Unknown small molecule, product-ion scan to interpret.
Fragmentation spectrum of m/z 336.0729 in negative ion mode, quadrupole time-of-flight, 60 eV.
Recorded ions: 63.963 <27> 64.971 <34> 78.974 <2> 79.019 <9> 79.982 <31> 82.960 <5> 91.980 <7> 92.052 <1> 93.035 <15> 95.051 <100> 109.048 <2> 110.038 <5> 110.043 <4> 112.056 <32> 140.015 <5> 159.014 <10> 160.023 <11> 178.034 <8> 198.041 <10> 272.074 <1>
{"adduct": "[M-H]-", "neutral_mass": "337.0796", "precursor_ion": "C13H16F2NO5S-", "fragments": "178.034 C6H9FNO2S-, 112.056 C6H7FN-, 93.035 C6H5O-, 91.980 CH2NO2S-, 79.982 H2NO2S-, 79.019 C5H3O-, 64.971 HO2S-, 63.963 O2S-", "formula": "C13H17F2NO5S", "rdbe": "5", "smiles": "Cc1oc(C)c(S(=O)(=O)NCC2CCCC2(F)F)c1C(=O)O"}
